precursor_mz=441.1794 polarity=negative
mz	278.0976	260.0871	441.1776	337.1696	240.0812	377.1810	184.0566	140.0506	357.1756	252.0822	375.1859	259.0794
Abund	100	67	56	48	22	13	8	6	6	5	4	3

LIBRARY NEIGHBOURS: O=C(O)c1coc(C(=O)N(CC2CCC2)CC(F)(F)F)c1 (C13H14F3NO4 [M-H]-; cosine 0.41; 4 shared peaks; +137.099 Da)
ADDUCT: [M-H]-
CANDIDATE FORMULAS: C25H25F3N2O2 (-0.3 ppm), C21H31ClN2O6 (-0.9 ppm), C16H27FN10S2 (+4.8 ppm); 90 CHNOPSFCl formulas within 5 ppm
FORMULA: C25H25F3N2O2
FRAGMENTS: 357.1756 C24H22FN2-, 260.0871 C18H11FN-, 140.0506 C10H6N-
SMILES: CC1Cc2c([nH]c3ccccc23)C(c2c(F)cc(C=CC(=O)O)cc2F)N1CC(C)(C)F
INSTRUMENT: Orbitrap ID-X, MSn scans merged into one pseudo-MS2
COLLISION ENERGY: NCE 20/30/40/60 merged
